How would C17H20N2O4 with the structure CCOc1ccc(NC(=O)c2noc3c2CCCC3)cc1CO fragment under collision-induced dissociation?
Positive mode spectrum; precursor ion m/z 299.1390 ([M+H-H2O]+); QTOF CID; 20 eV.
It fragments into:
tall [>30%]: 150.0559, 227.1195, 269.1292, 271.1456, 299.1402
medium [5-30%]: 176.0714, 199.0872, 199.1236, 213.1037, 241.0991, 243.1135, 243.1501, 254.1180, 255.1136, 256.1213, 281.1299
CCS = 178.6
